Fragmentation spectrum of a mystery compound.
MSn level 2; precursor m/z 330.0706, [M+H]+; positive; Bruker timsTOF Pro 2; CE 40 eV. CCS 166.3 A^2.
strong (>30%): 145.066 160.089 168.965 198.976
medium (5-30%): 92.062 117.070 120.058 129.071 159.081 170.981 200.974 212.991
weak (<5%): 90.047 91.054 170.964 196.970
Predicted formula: C14H20BrNO3. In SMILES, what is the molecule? CCC(=O)NCC(CO)Cc1cc(Br)ccc1OC.
